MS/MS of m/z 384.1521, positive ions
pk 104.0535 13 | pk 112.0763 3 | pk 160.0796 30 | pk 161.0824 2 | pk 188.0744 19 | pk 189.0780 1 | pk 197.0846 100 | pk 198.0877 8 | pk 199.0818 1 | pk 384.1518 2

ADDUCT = [M+H]+
CANDIDATE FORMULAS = C15H21N5O7 (+1.9 ppm), C18H26ClN3O2S (+3.6 ppm), C13H20F3N5O5 (+8.3 ppm), C20H27ClFNOS (-9.8 ppm); 102 CHNOPSFCl formulas within 10 ppm
FORMULA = C18H26ClN3O2S
FRAGMENTS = 197.0846 C10H14ClN2+; 188.0744 C8H14NO2S+; 160.0796 C7H14NOS+; 112.0763 C6H10NO+; 104.0535 C4H10NS+
GROUPS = amide; aniline nitrogen; thioether; benzene ring; piperazine; aryl chloride
SMILES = CCC(=O)NC(CCSC)C(=O)N1CCN(c2cccc(Cl)c2)CC1
INSTRUMENT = Bruker timsTOF Pro 2
COLLISION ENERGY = 20 eV
